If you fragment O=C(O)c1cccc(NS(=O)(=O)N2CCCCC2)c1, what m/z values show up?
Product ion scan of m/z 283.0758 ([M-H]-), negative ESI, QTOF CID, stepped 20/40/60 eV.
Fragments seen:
'90.0350' '33', '134.0249' '100', '148.0435' '2', '153.9972' '3', '197.9867' '55', '283.0749' '12'
